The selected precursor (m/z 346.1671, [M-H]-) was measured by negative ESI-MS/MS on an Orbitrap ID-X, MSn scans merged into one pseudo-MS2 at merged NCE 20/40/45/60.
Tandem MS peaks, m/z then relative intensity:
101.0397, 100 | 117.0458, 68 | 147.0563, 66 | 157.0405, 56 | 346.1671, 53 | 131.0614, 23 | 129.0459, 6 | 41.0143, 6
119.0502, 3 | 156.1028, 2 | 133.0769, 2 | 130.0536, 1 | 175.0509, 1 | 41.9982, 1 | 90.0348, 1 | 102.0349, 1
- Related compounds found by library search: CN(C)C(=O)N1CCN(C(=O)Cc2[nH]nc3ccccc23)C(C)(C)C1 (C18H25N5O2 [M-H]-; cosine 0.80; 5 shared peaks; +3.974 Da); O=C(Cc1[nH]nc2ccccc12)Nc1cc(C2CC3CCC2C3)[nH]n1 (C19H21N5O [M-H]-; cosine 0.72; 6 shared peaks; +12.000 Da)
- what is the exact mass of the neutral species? 347.1746
- Which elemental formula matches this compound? C20H21N5O
- Major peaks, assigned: 157.0405 C9H5N2O-; 147.0563 C8H7N2O-; 131.0614 C8H7N2-; 129.0459 C8H5N2-; 117.0458 C7H5N2-
- Structure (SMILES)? O=C(Cc1[nH]nc2ccccc12)N1Cc2ncccc2N2CCCC2C1
